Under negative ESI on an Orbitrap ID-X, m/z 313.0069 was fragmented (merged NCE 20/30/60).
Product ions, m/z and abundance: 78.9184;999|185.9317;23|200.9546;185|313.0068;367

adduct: [M-H]-
formula: C13H15BrO4
fragments: 200.9546 C7H6BrO2-, 78.9184 Br-
diagnostic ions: 78.9184 = bromide
rdbe: 6
smiles: COc1cc(C(=O)O)cc(Br)c1OC1CCCC1
